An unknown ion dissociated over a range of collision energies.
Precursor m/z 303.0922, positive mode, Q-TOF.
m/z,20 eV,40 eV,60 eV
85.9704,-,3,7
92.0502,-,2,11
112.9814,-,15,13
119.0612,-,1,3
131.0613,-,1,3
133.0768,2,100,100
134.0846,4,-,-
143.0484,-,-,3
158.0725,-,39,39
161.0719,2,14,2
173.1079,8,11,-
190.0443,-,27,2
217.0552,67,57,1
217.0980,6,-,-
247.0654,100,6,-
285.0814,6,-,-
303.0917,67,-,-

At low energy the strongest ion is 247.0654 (C11H11N4OS+), but at high energy 133.0768 (C8H9N2+) outgrows it.
- By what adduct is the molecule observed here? [M+H]+
- Major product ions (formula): 247.0654 C11H11N4OS+; 217.0552 C10H9N4S+; 190.0443 C9H8N3S+; 173.1079 C11H13N2+; 161.0719 C9H9N2O+; 133.0768 C8H9N2+; 112.9814 C3HN2OS+; 92.0502 C6H6N+
- State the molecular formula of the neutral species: C14H14N4O2S
- Give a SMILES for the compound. CC1CN(C(=O)c2cnsn2)c2ccccc2N(C)C1=O
